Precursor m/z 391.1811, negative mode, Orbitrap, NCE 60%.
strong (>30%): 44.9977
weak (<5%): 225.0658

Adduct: [M+HCOO]-
Candidate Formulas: C18H26N4OS (+0.5 ppm), C16H28FN2O3P (+2.1 ppm), C17H30O5S (+4.3 ppm), C23H23FN2 (-4.7 ppm), C20H27ClN2O (+4.9 ppm); 23 CHNOPSFCl formulas within 5 ppm
Formula: C18H26N4OS
Smiles: CC(C)(C)NC(=O)NCC1CCN(c2nc3ccccc3s2)CC1
